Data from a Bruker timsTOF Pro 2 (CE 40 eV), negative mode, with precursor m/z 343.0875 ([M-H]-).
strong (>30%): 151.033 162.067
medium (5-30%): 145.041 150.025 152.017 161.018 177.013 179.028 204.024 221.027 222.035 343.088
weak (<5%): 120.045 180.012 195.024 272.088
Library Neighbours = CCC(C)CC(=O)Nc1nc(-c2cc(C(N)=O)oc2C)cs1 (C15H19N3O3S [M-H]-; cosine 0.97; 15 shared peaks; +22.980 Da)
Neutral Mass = 344.0943
Candidate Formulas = C11H19F3N4OS2 (-1.3 ppm), C16H16N4O3S (+1.4 ppm), C10H18ClF5N2O3 (+6.3 ppm), C16H16F4N2S (-6.6 ppm); 94 CHNOPSFCl formulas within 10 ppm
Formula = C16H16N4O3S
Smiles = Cc1oc(C(N)=O)cc1-c1csc(NC(=O)C(C)n2cccc2)n1
Name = 5-methyl-4-{2-[2-(1H-pyrrol-1-yl)propanamido]-1,3-thiazol-4-yl}furan-2-carboxamide
